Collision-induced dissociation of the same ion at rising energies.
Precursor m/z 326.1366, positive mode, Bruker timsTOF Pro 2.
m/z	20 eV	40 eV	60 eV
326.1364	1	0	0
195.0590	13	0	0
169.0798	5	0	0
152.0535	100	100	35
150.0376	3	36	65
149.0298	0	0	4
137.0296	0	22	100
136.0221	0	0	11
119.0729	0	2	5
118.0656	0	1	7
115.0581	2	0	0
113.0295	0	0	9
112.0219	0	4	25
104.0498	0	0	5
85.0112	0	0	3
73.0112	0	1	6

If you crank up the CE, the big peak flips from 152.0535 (C8H10NS+) to 137.0296 (C7H7NS+).
Q: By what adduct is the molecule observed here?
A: [M+H]+
Q: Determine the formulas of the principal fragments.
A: 195.0590 C9H11N2OS+, 152.0535 C8H10NS+, 150.0376 C8H8NS+, 137.0296 C7H7NS+, 136.0221 C7H6NS+, 112.0219 C5H6NS+
Q: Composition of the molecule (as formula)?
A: C15H23N3OS2
Q: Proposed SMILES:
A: CSC1(CNC(=O)NC(c2ncc(C)s2)C2CC2)CCC1
